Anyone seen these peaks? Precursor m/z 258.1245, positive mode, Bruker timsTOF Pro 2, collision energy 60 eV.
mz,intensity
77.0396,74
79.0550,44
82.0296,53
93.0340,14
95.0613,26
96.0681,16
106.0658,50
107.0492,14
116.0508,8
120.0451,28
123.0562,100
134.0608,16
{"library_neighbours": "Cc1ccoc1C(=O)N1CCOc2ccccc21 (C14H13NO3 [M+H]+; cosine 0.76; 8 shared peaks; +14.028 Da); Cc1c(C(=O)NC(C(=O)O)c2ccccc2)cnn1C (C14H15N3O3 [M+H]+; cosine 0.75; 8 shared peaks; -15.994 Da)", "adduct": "[M+H]+", "neutral_mass": "257.1164", "candidate_formulas": "C7H15N9S (+0.4 ppm), C14H15N3O2 (+3.1 ppm), C13H20ClNO2 (-4.0 ppm), C9H16ClN7 (+6.4 ppm), C10H21ClFNO3 (-8.5 ppm); 16 CHNOPSFCl formulas within 10 ppm", "formula": "C14H15N3O2", "smiles": "Cc1c(C(=O)N2CCOc3ccccc32)cnn1C"}
